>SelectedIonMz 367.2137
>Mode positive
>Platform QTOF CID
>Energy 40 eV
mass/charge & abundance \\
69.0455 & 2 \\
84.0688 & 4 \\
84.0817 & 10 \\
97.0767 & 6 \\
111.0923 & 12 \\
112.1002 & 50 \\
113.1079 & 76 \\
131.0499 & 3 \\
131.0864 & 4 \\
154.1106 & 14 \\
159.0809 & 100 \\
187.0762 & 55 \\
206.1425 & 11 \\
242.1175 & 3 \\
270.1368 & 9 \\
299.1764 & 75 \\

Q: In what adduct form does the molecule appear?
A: [M+H]+
Q: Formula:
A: C21H26N4O2
Q: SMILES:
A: CCc1oc2ccccc2c1CC(=O)N1CCN(CC)C(c2ncc[nH]2)C1
